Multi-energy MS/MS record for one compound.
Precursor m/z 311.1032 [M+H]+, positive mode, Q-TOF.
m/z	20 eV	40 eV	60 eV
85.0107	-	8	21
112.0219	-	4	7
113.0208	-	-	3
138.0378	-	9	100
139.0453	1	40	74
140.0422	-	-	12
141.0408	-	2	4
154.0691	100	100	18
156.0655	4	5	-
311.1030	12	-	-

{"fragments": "139.0453 C7H9NS+", "formula": "C15H16F2N2OS", "smiles": "CC(C)c1nc(C(C)NC(=O)c2cccc(F)c2F)cs1"}
